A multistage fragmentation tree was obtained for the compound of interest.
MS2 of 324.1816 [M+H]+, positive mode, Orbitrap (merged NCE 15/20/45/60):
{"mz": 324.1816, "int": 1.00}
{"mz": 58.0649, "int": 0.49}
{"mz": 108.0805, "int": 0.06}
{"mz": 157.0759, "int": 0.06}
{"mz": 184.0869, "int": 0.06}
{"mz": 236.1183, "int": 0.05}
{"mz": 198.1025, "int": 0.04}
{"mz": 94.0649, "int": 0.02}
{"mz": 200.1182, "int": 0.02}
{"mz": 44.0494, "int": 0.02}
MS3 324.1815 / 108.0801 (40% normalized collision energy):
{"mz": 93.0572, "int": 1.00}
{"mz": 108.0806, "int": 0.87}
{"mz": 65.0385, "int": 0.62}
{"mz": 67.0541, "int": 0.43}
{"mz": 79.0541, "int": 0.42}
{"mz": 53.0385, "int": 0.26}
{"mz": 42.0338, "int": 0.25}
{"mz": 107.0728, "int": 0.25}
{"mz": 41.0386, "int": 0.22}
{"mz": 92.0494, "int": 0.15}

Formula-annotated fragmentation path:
C18H22N5O+, minus C11H12N4O gives C7H10N+
Formula	C18H21N5O
Smiles	NC(=O)CN1CC2CN(c3ccc(-c4ccccc4)nn3)CC2C1
